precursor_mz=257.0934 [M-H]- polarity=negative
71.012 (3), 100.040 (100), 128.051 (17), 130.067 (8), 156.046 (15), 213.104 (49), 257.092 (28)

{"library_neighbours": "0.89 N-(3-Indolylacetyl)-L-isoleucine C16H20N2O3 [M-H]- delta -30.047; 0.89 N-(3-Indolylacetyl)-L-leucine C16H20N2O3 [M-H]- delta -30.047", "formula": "C14H14N2O3", "precursor_ion": "C14H13N2O3-", "fragments": "213.104 C13H13N2O-; 128.051 C9H6N-; 100.040 C4H6NO2-", "smiles": "O=C(O)C1CN(C(=O)Cc2c[nH]c3ccccc23)C1", "instrument": "Bruker timsTOF Pro 2", "collision_energy": "stepped 20/40/60 eV", "ccs": "166.4"}
